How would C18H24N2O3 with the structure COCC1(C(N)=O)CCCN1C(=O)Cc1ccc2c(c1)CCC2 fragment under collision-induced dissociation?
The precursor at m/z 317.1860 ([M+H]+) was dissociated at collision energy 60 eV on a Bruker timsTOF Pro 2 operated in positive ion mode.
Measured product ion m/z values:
# STRONG, >30%
82.0651, 91.0537, 114.0925, 131.0874
# MEDIUM, 5-30%
67.0414, 80.0498, 81.0578, 85.0641, 103.0556, 110.0572, 115.0561, 116.0598, 116.0623, 129.0681, 129.0770
# WEAK, <5%
86.0613, 105.0712, 130.0760, 131.0347
